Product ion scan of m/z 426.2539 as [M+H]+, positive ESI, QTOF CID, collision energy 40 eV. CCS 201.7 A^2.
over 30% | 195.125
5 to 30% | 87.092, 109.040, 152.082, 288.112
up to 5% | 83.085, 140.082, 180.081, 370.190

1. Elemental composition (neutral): C20H35N5O3S
2. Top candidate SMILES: Cc1cc(C(=O)N2CCN(S(=O)(=O)N(C)C3CCCCC3)CC2)nn1C(C)(C)C
3. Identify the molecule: 4-(1-tert-butyl-5-methyl-1H-pyrazole-3-carbonyl)-N-cyclohexyl-N-methylpiperazine-1-sulfonamide
